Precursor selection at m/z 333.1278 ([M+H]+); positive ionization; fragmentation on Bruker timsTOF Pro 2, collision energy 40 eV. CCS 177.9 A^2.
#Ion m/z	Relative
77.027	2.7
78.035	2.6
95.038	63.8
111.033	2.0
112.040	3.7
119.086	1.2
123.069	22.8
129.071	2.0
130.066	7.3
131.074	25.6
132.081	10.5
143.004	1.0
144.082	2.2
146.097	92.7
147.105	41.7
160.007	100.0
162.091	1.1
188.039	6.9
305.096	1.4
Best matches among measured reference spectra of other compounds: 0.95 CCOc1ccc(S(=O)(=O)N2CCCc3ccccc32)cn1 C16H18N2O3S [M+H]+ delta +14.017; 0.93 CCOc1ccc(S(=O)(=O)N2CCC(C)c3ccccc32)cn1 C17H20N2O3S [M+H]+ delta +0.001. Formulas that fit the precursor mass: C17H20N2O3S (+3.2 ppm), C10H20F3N4O3P (-6.0 ppm), C17H23ClF2S (+8.5 ppm); 74 CHNOPSFCl formulas within 10 ppm. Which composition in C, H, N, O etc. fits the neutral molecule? C17H20N2O3S. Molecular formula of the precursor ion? C17H21N2O3S+. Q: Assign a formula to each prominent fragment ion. 160.007 C5H6NO3S+; 147.105 C10H13N+; 146.097 C10H12N+; 132.081 C9H10N+; 131.074 C9H9N+; 130.066 C9H8N+; 123.069 C7H9NO+; 95.038 C5H5NO+. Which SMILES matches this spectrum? CCOc1ccc(S(=O)(=O)N2CCCc3ccc(C)cc32)cn1.
